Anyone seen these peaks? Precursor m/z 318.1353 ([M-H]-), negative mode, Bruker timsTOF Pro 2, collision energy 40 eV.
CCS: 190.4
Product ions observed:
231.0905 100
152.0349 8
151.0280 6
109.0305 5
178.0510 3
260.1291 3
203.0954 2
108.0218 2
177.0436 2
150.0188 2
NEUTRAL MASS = 319.1420
PRECURSOR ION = C17H20NO5-
FORMULA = C17H21NO5
RDBE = 8
GROUPS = carboxylic acid, amide, benzene ring
SMILES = CCOc1cc(C(=O)NC2CC=CCC2)ccc1OCC(=O)O
NAME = 2-{4-[(cyclohex-3-en-1-yl)carbamoyl]-2-ethoxyphenoxy}acetic acid
